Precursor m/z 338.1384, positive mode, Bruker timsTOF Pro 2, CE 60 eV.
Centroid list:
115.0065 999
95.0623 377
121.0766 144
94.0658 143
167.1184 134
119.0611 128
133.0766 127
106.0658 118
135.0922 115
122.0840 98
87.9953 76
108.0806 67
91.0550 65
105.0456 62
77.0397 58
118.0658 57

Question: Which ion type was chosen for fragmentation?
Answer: [M+H]+
Question: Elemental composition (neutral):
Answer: C15H20ClN5O2
Question: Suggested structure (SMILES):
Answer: Cn1nccc1C1OCCCC1CNC(=O)Cn1cc(Cl)cn1
